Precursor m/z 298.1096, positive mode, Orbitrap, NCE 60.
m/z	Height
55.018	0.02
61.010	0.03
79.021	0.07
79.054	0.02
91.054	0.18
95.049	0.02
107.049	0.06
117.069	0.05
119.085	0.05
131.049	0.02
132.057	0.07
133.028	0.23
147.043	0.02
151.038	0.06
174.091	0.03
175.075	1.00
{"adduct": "[M+H]+", "neutral_mass": "297.1035", "formula": "C14H19NO4S", "groups": "amide; sulfonamide; benzene ring", "smiles": "CC(C)S(=O)(=O)NC(=O)c1ccc2c(c1)C(C)(C)CO2"}
